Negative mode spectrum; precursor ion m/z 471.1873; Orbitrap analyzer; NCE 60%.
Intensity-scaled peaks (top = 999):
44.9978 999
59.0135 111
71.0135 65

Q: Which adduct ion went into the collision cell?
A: [M+HCOO]-
Q: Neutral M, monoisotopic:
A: 426.1890
Q: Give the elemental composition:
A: C21H30O9
Q: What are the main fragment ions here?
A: 71.0135 C3H3O2-, 59.0135 C2H3O2-, 44.9978 CHO2-
Q: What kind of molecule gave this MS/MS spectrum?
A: Prenol lipids / Terpene lactones
Q: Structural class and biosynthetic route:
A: Terpenoids; Sesquiterpenoids; Guaiane sesquiterpenoids
Q: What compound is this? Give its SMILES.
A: C1CC2C(=C)C(=O)OC2C2C(=C)C(OC3OC(CO)C(O)C(O)C3O)CC2C1(C)O
Q: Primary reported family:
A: Asteraceae
